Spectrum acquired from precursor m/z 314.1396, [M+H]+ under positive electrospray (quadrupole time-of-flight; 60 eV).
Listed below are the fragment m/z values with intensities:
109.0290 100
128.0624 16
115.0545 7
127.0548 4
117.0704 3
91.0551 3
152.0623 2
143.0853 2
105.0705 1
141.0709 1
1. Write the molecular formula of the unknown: C18H19NO4
2. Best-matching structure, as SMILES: Cc1ccc(C(=O)N2CCC(c3ccccc3C(=O)O)CC2)o1
3. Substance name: 2-[1-(5-methylfuran-2-carbonyl)piperidin-4-yl]benzoic acid
